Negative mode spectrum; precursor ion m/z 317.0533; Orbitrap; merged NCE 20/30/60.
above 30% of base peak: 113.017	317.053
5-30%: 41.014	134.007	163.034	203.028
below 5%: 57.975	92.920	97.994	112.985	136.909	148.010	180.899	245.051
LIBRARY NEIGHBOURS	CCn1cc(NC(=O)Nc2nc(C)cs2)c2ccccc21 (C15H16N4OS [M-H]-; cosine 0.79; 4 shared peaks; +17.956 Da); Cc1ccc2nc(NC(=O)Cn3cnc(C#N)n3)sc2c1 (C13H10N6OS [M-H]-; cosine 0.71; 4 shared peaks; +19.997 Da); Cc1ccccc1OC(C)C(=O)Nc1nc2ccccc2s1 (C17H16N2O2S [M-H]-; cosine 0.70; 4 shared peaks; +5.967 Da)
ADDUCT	[M-H]-
NEUTRAL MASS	318.0609
FORMULA	C14H14N4OS2
PRECURSOR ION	C14H13N4OS2-
SMILES	Cc1csc(NC(=O)CN(C)c2nc3ccccc3s2)n1
